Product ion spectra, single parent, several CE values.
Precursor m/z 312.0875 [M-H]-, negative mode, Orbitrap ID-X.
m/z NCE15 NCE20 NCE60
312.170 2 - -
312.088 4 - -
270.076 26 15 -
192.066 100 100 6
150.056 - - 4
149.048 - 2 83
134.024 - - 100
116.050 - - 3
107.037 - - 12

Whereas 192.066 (C10H10NO3-) is the most intense fragment under gentle conditions, 134.024 (C7H4NO2-) prevails under harsh ones.
1. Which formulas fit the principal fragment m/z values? 270.076 C15H12NO4-; 192.066 C10H10NO3-; 149.048 C8H7NO2-; 134.024 C7H4NO2-; 107.037 C6H5NO-
2. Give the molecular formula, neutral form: C17H15NO5
3. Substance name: Parcetasal
4. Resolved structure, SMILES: CC(=O)Nc1ccc(OC2(C)OC(=O)c3ccccc3O2)cc1
